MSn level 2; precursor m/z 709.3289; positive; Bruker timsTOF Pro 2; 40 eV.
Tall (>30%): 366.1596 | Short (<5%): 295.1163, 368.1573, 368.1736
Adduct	[2M+Na]+
Neutral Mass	343.1696
Formula	C19H22FN3O2
Rdbe	10
